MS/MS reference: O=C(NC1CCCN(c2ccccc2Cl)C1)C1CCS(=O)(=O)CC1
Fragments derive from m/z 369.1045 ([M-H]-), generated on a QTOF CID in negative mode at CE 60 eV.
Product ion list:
[
	m/z=63.9633, rel=43, label=O2S-
	m/z=64.9726, rel=5
	m/z=90.0355, rel=11, label=C6H4N-
	m/z=90.9840, rel=3, label=C2H3O2S-
	m/z=97.0107, rel=7
	m/z=112.0758, rel=5, label=C6H10NO-
	m/z=125.0990, rel=7
	m/z=126.0106, rel=100, label=C6H5ClN-
	m/z=134.0958, rel=5, label=C9H12N-
	m/z=166.1215, rel=4, label=C10H16NO-
	m/z=168.0586, rel=7, label=C9H11ClN-
	m/z=192.0587, rel=7, label=C11H11ClN-
]
